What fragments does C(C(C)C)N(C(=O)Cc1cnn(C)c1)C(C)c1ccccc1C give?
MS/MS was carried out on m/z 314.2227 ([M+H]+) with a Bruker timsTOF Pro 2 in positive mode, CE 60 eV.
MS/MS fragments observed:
68.0498; 6
77.0390; 14
79.0542; 4
91.0549; 74
93.0703; 7
95.0609; 100
103.0549; 19
104.0623; 15
115.0548; 13
117.0706; 35
119.0862; 47
123.0561; 9
152.0823; 3
CCS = 183.2
